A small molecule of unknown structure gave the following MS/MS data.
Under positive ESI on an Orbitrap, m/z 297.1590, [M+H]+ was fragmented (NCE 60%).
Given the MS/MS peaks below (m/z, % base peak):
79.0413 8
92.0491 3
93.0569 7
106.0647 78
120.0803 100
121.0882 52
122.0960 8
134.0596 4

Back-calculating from [M+H]+, 297.1590 - 1.0073 yields a neutral mass of 296.1517 Da.
Accurate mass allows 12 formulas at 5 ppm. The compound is C18H20N2O2 (-2.5 ppm, 10 rings plus double bonds).
Going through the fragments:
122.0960 C8H12N+, loss of C10H9NO2
121.0882 C8H11N+, loss of C10H10NO2
120.0803 C8H10N+, loss of C10H11NO2
106.0647 C7H8N+, loss of C11H13NO2
79.0413 C5H5N+, loss of C13H16NO2
Substructure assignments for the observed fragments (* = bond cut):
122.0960 *C(C)(C)c1cccnc1
121.0882 *C(C)(C)c1cccnc1
120.0803 *C(C)(C)c1cccnc1
79.0413 *c1cccnc1
ID: c12ccc(OC)cc1CCN2C(=O)C(C)(C)c1cccnc1  FORMULA: C18H20N2O2
